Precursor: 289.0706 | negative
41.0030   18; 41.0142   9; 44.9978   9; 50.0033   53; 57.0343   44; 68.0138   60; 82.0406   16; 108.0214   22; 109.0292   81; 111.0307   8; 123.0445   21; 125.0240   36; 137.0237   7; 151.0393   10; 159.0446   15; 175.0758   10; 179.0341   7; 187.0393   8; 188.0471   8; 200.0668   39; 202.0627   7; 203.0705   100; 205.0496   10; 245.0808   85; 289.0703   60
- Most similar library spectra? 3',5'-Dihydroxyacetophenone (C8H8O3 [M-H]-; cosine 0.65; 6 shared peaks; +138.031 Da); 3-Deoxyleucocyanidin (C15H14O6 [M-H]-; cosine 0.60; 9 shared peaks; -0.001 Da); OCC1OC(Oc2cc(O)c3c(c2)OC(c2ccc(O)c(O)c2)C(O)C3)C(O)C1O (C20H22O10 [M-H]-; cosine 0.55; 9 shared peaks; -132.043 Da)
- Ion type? [M-H]-
- Exact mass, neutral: 290.0790
- Which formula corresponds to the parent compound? C15H14O6
- Assign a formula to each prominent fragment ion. 245.0808 C14H13O4-, 203.0705 C12H11O3-, 125.0240 C6H5O3-, 109.0292 C6H5O2-, 57.0343 C3H5O-
- Anyone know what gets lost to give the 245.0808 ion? CO2
- Assign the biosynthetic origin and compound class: Shikimates and Phenylpropanoids / Flavonoids
- Compound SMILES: Oc1cc(O)c2c(c1)OC(c1ccc(O)c(O)c1)C(O)C2
- Proper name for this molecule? (+)-catechin
- Where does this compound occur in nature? Camellia sinensis, Vitis vinifera, Malus pumila and 507 more
- Instrument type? Orbitrap ID-X, MSn scans merged into one pseudo-MS2
- CE: stepped or merged NCE 20/30/40/60
